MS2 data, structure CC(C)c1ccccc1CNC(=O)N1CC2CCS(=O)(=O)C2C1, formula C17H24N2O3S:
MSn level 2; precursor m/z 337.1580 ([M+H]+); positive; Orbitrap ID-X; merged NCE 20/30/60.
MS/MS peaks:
m/z 68.0492 : 18 = C4H6N+; 81.0696 : 5 = C6H9+; 105.0697 : 58 = C8H9+; 133.1011 : 62 = C10H13+; 162.0583 : 100 = C6H12NO2S+; 206.0482 : 15; 217.0642 : 11 = C8H13N2O3S+; 337.1581 : 5 = C17H25N2O3S+
